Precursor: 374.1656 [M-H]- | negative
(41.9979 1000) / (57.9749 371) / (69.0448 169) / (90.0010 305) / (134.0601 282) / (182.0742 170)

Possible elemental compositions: C18H25N5O2S (-0.1 ppm), C18H31ClNO3P (-0.4 ppm), C23H22FN3O (-4.8 ppm); 35 CHNOPSFCl formulas within 5 ppm. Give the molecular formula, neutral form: C18H25N5O2S. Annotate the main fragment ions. 41.9979 CNO-. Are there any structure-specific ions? 41.9979 = cyanate. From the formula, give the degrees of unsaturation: 9. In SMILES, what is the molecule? CCn1c(SCC(N)=O)nnc1C(NC(=O)c1cccc(C)c1)C(C)C. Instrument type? Orbitrap ID-X. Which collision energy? NCE 60%.
